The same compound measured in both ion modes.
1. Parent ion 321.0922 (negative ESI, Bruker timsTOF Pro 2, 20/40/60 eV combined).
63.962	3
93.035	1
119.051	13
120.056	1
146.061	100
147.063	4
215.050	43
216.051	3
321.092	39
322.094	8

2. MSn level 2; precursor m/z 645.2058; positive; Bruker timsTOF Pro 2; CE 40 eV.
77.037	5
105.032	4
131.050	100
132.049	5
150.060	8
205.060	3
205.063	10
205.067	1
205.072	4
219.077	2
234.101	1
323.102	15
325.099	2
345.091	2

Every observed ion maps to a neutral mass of 322.0995 from 321.0922 as [M-H]-, 322.0993 from 645.2058 as [2M+H]+.
{"formula": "C15H18N2O4S", "fragments": "from the [M-H]- precursor, 146.061 C9H8NO-; 119.051 C8H7O-", "smiles": "O=C(NCc1cc2ccccc2o1)NCC1CCS(=O)(=O)C1"}
